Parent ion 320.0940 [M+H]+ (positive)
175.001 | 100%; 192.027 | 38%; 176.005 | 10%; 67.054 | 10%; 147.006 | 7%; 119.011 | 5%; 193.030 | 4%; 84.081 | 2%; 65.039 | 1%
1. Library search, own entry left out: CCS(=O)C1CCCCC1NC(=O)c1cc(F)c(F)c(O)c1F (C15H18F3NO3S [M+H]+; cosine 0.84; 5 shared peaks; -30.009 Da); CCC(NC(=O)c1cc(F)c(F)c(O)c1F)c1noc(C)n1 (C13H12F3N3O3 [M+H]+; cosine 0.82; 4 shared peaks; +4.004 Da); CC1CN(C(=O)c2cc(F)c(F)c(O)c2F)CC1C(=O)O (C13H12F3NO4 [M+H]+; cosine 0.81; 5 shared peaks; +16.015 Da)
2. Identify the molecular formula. C14H16F3NO2S
3. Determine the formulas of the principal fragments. 192.027 C7H5F3NO2+; 147.006 C6H2F3O+; 119.011 C5H2F3+; 67.054 C5H7+
4. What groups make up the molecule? amide, phenol, thioether, benzene ring, aryl fluoride
5. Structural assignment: c1(O)c(F)c(F)cc(C(=O)NC2CCC(SCC)C2)c1F
6. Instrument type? Bruker timsTOF Pro 2
7. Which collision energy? 40 eV
8. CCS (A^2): 167.4
